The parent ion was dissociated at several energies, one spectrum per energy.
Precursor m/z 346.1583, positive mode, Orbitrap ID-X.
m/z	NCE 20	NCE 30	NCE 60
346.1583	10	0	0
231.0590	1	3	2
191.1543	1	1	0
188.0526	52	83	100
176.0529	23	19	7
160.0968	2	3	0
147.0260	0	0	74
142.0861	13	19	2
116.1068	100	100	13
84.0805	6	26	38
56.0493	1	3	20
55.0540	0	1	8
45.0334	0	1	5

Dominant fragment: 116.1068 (C6H14NO+) at low energy, 188.0526 (C11H10NS+) at high energy.
Q: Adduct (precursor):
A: [M+H]+
Q: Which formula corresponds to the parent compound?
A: C18H23N3O2S
Q: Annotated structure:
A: COCC1CCN(C(=O)NCc2ccc(-c3csc(C)n3)cc2)C1
